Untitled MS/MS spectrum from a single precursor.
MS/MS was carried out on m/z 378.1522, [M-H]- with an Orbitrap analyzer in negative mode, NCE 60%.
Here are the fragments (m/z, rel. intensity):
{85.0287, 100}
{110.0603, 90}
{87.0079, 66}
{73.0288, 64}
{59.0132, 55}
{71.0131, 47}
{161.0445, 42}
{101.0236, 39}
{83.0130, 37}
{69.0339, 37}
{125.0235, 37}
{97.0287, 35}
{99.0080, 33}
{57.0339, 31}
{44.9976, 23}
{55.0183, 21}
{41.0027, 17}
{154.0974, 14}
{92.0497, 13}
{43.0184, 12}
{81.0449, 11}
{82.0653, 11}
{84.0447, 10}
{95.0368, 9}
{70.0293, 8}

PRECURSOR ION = C14H24N3O9-
FRAGMENTS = 70.0293 C3H4NO-; 59.0132 C2H3O2-; 55.0183 C3H3O-; 44.9976 CHO2-; 43.0184 C2H3O-; 41.0027 C2HO-
FORMULA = C14H25N3O9
CLASS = Organic oxygen compounds > Organooxygen compounds > Carbohydrates and carbohydrate conjugates
GROUPS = carboxylic acid, alcohol, primary amine
SMILES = OC1C(O)C(O)C(OC2OC(C)C(N=C(N)C(=O)O)CC2N)C(O)C1O
NAME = Kasuminl
